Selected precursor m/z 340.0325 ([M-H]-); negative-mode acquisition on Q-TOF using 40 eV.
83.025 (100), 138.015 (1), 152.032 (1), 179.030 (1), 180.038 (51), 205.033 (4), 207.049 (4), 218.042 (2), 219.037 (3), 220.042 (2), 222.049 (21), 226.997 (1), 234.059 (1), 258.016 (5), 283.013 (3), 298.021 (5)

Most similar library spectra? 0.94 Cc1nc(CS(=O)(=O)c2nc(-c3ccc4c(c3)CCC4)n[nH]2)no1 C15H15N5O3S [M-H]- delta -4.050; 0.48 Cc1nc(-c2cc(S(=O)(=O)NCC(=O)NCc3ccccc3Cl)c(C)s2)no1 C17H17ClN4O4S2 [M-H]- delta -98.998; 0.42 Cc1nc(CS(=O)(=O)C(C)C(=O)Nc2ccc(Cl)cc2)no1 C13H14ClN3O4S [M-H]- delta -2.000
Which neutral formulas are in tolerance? C7H12F4N3O6P (-0.6 ppm), C12H9F2N5O3S (+1.1 ppm), C6H18Cl2FN7S2 (-8.3 ppm); 109 CHNOPSFCl formulas within 10 ppm
Which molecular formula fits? C12H9F2N5O3S
Annotate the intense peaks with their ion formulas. 298.021 C10H6F2N5O2S-; 258.016 C9H6F2N3O2S-; 180.038 C8H4F2N3-; 83.025 C3H3N2O-
Seeing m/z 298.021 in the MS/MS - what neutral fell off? C2H2O
Identify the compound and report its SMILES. Cc1nc(CS(=O)(=O)c2nc(-c3cc(F)cc(F)c3)n[nH]2)no1
Compound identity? 3-({[3-(3,5-difluorophenyl)-1H-1,2,4-triazol-5-yl]sulfonyl}methyl)-5-methyl-1,2,4-oxadiazole
